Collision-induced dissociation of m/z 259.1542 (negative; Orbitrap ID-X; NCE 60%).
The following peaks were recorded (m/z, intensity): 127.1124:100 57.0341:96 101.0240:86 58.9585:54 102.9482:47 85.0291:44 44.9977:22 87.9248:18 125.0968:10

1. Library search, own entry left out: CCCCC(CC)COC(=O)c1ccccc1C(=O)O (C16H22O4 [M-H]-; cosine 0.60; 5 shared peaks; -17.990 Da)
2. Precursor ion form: [M-H]-
3. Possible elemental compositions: C7H17FN10 (-2.7 ppm), C13H24O5 (-3.4 ppm), C9H20F4N4 (-3.6 ppm); 4 CHNOPSFCl formulas within 5 ppm
4. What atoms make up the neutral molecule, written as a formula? C13H24O5
5. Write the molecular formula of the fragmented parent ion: C13H23O5-
6. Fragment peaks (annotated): 127.1124 C8H15O-, 125.0968 C8H13O-, 101.0240 C4H5O3-, 85.0291 C4H5O2-, 57.0341 C3H5O-, 44.9977 CHO2-
7. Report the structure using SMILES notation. CCCCCCCCOC(=O)C(O)CCC(=O)O
